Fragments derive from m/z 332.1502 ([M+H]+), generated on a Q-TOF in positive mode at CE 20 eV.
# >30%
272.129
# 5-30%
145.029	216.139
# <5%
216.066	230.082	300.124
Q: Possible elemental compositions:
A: C19H25NS2 (+0.2 ppm), C18H21NO5 (+2.9 ppm), C16H26FNOS2 (-3.2 ppm), C13H27F2NO2S2 (-6.7 ppm); 41 CHNOPSFCl formulas within 10 ppm
Q: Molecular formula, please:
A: C18H21NO5
Q: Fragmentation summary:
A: 300.124 C17H18NO4+, 272.129 C16H18NO3+, 216.139 C14H18NO+, 216.066 C12H10NO3+, 145.029 C9H5O2+
Q: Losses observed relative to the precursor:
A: CH4O (methanol) to 300.124
Q: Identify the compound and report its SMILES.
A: COC(=O)C(CC(C)C)N(C)C(=O)c1cc2ccccc2c(=O)o1
